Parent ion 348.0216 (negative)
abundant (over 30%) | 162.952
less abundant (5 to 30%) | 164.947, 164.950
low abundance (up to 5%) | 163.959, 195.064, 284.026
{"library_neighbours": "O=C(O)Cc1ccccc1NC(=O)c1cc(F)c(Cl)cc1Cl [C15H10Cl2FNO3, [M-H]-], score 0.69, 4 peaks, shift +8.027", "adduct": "[M-H]-", "formula": "C14H14Cl2FNO4", "fragments": "162.952 C6H2Cl2F-", "name": "2-[1-(2,4-dichloro-5-fluorophenyl)-N-(oxan-4-yl)formamido]acetic acid", "smiles": "c1c(F)c(Cl)cc(Cl)c1C(=O)N(CC(=O)O)C1CCOCC1", "instrument": "Bruker timsTOF Pro 2", "collision_energy": "40 eV", "ccs": "175.4"}
